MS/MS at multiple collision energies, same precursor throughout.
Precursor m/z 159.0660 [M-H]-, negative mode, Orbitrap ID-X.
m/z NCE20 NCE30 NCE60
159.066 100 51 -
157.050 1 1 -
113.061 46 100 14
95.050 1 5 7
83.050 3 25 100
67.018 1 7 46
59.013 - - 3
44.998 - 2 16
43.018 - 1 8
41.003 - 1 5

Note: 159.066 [C7H11O4-] is the top peak at low CE, replaced by 83.050 [C5H7O-] once the energy is high.
{"fragments": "113.061 C6H9O2-, 83.050 C5H7O-, 67.018 C4H3O-, 44.998 CHO2-", "formula": "C7H12O4", "smiles": "O=C(O)C(O)C1CCOCC1", "name": "2-hydroxy-2-(oxan-4-yl)acetic acid"}
